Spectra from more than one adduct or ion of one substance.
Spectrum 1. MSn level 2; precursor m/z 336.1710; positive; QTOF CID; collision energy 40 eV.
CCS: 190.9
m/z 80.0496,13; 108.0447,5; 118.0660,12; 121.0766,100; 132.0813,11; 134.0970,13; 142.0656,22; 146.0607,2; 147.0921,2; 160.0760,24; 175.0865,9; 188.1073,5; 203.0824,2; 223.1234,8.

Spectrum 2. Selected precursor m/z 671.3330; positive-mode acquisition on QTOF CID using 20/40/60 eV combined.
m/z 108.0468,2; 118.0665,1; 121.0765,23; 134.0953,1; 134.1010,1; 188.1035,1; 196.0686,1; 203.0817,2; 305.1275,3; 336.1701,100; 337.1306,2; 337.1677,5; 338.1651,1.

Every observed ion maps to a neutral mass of 335.1637 from 336.1710 as [M+H]+; 335.1629 from 671.3330 as [2M+H]+.
{"formula": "C20H21N3O2", "fragments": "from the [2M+H]+ precursor, 336.1701 C20H22N3O2+; 121.0765 C7H9N2+", "smiles": "c1cc2c(cc1C)N(C(=O)C1CC(=O)N(C)C1c1cccnc1)CC2", "name": "1-methyl-4-(6-methyl-2,3-dihydro-1H-indole-1-carbonyl)-5-(pyridin-3-yl)pyrrolidin-2-one"}
